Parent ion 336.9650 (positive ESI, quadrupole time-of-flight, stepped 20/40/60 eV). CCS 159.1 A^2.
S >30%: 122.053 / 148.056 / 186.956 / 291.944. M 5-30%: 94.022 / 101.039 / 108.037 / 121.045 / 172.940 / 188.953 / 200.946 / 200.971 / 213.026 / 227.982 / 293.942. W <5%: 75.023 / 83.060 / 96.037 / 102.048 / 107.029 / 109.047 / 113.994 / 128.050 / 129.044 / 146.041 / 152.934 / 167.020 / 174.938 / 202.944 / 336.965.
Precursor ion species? [M+H]+. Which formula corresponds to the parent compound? C10H10BrFN2O3S. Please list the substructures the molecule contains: amide; sulfonamide; benzene ring; aryl fluoride; aryl bromide. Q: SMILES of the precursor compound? NC(=O)C1(NS(=O)(=O)c2cc(F)ccc2Br)CC1.
